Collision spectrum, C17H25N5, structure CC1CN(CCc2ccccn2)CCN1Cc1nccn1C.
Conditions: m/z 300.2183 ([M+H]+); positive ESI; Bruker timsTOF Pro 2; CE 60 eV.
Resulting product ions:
- Big peaks, over 30%: 95.0606 [C5H7N2+],97.0762 [C5H9N2+],112.0998 [C6H12N2+],125.1077 [C7H13N2+]
- Mid-size peaks, 5 to 30%: 83.0608 [C4H7N2+],94.0651 [C6H8N+],106.0654 [C7H8N+],111.0921 [C6H11N2+]
CCS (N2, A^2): 170.3
